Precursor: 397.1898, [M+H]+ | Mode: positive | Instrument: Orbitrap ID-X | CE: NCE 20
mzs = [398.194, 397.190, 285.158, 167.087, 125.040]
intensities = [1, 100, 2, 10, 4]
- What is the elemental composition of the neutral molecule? C21H24F4N2O
- Major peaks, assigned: 167.087 C10H12FO+; 125.040 C7H6FO+
- Best-matching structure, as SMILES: Fc1ccc(OCCCCN2CCN(c3cccc(C(F)(F)F)c3)CC2)cc1
